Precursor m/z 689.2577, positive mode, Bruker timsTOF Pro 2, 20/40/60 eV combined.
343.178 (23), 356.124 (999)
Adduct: [2M+Na]+
Formula: C16H19F4NO2
